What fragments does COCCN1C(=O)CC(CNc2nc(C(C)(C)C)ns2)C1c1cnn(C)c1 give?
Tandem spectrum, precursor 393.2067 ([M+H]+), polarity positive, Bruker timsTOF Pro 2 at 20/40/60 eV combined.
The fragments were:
strong (>30%): 121.0767 154.0870 170.0754 224.1403 318.1395 393.2075
medium (5-30%): 95.0611 133.0767 142.0868 149.0717 192.1140 204.1140 236.0859 236.1401
